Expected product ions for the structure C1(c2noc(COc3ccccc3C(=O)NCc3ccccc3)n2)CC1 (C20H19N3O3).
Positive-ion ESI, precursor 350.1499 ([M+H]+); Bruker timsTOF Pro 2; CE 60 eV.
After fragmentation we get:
91.054 100
102.034 23
120.021 22
95.060 17
92.026 14
77.039 13
121.028 12
104.049 10
132.044 10
68.049 9
65.039 5
105.033 4
Ion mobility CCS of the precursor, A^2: 184.8
